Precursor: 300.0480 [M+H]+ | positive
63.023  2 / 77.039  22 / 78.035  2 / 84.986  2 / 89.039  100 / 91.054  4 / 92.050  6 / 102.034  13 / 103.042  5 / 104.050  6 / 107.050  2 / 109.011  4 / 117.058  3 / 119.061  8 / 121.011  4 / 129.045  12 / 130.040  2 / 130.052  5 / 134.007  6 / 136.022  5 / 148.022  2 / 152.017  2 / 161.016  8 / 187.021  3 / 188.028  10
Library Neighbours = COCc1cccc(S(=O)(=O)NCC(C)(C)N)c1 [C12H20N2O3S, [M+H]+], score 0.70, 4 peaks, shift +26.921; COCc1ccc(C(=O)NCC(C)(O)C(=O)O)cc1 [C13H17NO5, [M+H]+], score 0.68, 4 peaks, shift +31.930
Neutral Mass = 299.0398
Formula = C11H13N3O3S2
Fragments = 109.011 C6H5S+, 89.039 C7H5+, 77.039 C6H5+
Diagnostic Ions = 91.054 = benzyl/tropylium; 77.039 = phenyl
Rdbe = 7
Smiles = CCOCc1cccc(S(=O)(=O)Nc2nncs2)c1
Instrument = Bruker timsTOF Pro 2
Collision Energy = 60 eV
Ccs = 229.8
